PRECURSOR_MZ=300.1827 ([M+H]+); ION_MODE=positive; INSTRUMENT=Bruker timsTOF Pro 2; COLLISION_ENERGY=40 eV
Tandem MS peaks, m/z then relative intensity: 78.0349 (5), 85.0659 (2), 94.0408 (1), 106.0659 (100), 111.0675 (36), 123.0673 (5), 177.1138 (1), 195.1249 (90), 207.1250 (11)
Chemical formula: C16H21N5O
Structure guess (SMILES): c1ccc(CCNc2nccc(NC3CCCOC3)n2)nc1
